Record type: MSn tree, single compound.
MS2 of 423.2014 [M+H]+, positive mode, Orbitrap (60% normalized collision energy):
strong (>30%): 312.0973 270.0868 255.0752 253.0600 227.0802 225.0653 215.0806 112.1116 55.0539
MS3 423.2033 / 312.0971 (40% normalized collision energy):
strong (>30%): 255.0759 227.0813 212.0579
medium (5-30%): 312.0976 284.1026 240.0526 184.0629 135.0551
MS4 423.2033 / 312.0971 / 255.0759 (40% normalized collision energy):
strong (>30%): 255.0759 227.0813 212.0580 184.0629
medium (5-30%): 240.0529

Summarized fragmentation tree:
C23H27N4O4+, minus C7H13N gives C16H14N3O4+, minus C2H3NO gives C14H11N2O3+
Q: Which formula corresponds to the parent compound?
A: C23H26N4O4
Q: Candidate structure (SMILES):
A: COc1ccc(-n2c(=O)n(C)c(=O)c3cc(C(=O)NC4CCCCCC4)cnc32)cc1
Q: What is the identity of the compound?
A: N-CYCLOHEPTYL-1-(4-METHOXYPHENYL)-3-METHYL-2,4-DIOXO-1H,2H,3H,4H-PYRIDO[2,3-D]PYRIMIDINE-6-CARBOXAMIDE
